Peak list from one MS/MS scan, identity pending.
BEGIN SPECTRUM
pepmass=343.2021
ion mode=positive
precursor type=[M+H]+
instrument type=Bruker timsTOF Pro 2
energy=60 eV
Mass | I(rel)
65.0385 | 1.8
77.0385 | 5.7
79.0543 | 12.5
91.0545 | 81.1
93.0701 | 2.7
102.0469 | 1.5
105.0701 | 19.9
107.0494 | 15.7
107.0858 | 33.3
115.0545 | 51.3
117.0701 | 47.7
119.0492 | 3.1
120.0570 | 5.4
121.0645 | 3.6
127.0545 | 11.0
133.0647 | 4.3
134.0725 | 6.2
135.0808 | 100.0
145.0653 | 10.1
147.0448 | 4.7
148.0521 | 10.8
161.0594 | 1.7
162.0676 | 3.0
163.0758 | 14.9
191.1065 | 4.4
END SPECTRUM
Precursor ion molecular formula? C20H27N2O3+
Which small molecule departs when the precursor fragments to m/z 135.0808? C11H16N2O2
Any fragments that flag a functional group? 91.0545 = benzyl/tropylium
Which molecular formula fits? C20H26N2O3
Anyone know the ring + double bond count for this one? 9
Contained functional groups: secondary amine; benzene ring
Deduced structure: CCOc1cc(CNCc2noc3c2CCCC3)c2c(c1)CC(C)O2
